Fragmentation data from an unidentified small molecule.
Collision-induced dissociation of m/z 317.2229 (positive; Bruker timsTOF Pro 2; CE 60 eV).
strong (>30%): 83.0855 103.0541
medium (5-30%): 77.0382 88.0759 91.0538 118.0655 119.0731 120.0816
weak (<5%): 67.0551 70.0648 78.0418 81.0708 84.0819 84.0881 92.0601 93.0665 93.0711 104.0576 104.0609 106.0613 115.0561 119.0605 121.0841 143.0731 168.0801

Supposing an [M+H]+ ion, M works out to 317.2229 - 1.0073 = 316.2156 Da.
Only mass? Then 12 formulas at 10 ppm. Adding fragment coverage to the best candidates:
C12H28N8S -0.4 ppm, 64%
C19H28N2O2 +1.7 ppm, 95%
C12H25FN8O +6.6 ppm, 71%
C14H26F2N6 -9.7 ppm, 65%
Given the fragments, C19H28N2O2 is the most plausible formula (+1.7 ppm; RDBE 7).
Explained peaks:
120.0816 C8H10N+, loss of C11H19NO2
119.0731 C8H9N+, loss of C11H20NO2
118.0655 C8H8N+, loss of C11H21NO2
103.0541 C8H7+, loss of C11H22N2O2
93.0711 C7H9+, loss of C12H20N2O2
91.0538 C7H7+, loss of C12H22N2O2; benzyl/tropylium
88.0759 C4H10NO+, loss of C15H19NO
83.0855 C6H11+, loss of C13H18N2O2
77.0382 C6H5+, loss of C13H24N2O2; phenyl
Record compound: 1-ethyl-N-[2-(morpholin-4-yl)-2-phenylethyl]cyclobutane-1-carboxamide [C19H28N2O2] CCC1(C(=O)NCC(c2ccccc2)N2CCOCC2)CCC1
